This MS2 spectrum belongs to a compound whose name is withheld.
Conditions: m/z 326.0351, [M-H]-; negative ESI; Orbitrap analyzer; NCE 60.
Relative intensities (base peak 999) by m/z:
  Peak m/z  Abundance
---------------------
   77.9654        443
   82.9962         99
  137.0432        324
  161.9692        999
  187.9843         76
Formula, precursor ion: C14H16NO2S3-
Loss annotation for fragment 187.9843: C8H10S
What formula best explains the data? C14H17NO2S3
What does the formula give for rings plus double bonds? 7
What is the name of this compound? N-{2-[(2-methylbenzyl)sulfanyl]ethyl}-2-thiophenesulfonamide
Structure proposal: Cc1ccccc1CSCCNS(=O)(=O)c1cccs1
